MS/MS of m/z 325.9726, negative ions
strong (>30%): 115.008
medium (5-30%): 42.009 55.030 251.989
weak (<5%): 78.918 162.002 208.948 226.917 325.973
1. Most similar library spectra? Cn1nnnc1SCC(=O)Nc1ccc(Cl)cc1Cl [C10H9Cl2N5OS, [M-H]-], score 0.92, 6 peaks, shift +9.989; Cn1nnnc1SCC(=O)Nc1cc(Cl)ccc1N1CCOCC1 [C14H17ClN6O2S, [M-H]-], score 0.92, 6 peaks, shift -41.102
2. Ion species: [M-H]-
3. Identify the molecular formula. C10H10BrN5OS
4. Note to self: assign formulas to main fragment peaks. 226.917 C8H4BrOS-, 162.002 C8H4NOS-, 115.008 C2H3N4S-, 78.918 Br-
5. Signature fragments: 78.918 = bromide
6. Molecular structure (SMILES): Cn1nnnc1SCC(=O)Nc1cccc(Br)c1
7. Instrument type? Orbitrap ID-X
8. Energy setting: NCE 30
